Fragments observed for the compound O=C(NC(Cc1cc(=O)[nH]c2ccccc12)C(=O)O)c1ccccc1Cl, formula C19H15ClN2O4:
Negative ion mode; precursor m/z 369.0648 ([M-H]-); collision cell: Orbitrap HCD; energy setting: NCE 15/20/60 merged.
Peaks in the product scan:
**INTERMEDIATE (5-30%)** 144.0448 [C9H6NO-],168.0446 [C11H6NO-],169.0524
**DOMINANT (>30%)** 41.9980 [CNO-],142.0654 [C10H8N-],158.0603 [C10H8NO-],170.0603 [C11H8NO-],183.0554 [C11H7N2O-],214.0502 [C12H8NO3-],289.0974 [C18H13N2O2-],325.0740 [C18H14ClN2O2-],369.0637 [C19H14ClN2O4-]
